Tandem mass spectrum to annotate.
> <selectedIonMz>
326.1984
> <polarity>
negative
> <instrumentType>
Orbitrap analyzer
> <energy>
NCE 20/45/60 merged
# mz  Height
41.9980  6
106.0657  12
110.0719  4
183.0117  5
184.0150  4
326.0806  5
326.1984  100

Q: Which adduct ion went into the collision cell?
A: [M-H]-
Q: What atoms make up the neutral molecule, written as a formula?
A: C18H25N5O
Q: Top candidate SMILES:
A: CCc1cncc(C(=O)NC2CCCN(c3cc(C)nn3C)C2)c1
